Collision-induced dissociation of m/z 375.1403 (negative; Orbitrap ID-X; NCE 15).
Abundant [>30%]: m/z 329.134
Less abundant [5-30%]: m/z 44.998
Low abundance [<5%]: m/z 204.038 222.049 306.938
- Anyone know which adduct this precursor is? [M+HCOO]-
- Which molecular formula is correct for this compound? C13H17F3N6O
- Formula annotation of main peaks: 329.134 C13H16F3N6O-
- So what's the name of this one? 3-(3-ethyl-1-methyl-1H-pyrazol-4-yl)-1-{[1-methyl-3-(trifluoromethyl)-1H-pyrazol-5-yl]methyl}urea
- Predicted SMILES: CCc1nn(C)cc1NC(=O)NCc1cc(C(F)(F)F)nn1C
